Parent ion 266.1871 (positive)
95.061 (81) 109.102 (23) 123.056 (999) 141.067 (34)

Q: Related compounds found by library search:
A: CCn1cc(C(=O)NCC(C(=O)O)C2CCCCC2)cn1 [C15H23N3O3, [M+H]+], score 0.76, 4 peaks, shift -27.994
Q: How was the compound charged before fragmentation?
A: [M+H]+
Q: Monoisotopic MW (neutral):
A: 265.1790
Q: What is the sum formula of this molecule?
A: C14H23N3O2
Q: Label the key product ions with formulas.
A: 123.056 C6H7N2O+; 95.061 C5H7N2+
Q: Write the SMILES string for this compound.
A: CCc1nc(C(=O)NCC2CCOC2C(C)C)c[nH]1
Q: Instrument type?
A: Bruker timsTOF Pro 2
Q: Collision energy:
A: 40 eV
Q: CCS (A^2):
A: 169.3
